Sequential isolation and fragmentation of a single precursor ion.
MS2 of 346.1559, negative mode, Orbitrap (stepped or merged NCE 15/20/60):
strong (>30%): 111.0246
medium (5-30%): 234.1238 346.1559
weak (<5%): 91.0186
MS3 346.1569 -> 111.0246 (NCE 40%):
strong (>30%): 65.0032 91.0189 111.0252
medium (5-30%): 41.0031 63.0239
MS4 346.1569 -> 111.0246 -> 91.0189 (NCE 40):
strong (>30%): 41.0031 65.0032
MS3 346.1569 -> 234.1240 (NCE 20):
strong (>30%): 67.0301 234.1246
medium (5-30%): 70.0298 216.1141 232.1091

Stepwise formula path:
C18H21FN3O3- -(C12H17N3O2)-> C6H4FO- -(FH)-> C6H3O-
C18H21FN3O3- -(C6H5FO)-> C12H16N3O2-
Question: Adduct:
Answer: [M-H]-
Question: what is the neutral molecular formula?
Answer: C18H22FN3O3
Question: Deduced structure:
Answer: O=C(CCOc1ccccc1F)NC1CC(Cn2ccnc2)CC1O
